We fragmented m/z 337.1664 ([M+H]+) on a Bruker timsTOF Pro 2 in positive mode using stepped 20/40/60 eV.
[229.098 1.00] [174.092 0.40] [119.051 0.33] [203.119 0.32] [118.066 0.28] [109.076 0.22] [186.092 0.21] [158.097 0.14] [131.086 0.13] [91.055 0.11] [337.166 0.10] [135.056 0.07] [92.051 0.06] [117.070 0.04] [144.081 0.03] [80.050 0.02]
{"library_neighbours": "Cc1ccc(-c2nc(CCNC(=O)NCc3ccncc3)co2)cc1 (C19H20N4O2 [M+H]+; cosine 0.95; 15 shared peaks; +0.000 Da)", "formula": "C19H20N4O2", "fragments": "229.098 C13H13N2O2+, 203.119 C12H15N2O+, 174.092 C11H12NO+, 118.066 C8H8N+, 109.076 C6H9N2+", "groups": "urea, benzene ring, pyridine", "smiles": "Cc1ccc(-c2nc(CCNC(=O)NCc3cccnc3)co2)cc1"}
